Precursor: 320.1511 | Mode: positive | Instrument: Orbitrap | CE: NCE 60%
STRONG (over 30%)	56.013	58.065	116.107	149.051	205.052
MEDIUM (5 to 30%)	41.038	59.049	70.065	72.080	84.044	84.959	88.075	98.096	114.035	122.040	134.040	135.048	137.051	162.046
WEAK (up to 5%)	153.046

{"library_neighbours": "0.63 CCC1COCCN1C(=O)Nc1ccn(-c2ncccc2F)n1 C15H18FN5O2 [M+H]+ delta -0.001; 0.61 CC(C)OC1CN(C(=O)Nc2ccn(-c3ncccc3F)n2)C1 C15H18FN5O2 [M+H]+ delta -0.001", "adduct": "[M+H]+", "formula": "C15H18FN5O2", "fragments": "205.052 C9H6FN4O+, 116.107 C6H14NO+, 58.065 C3H8N+", "smiles": "c1cn(-c2ncccc2F)nc1NC(=O)N1CCCOCC1C"}
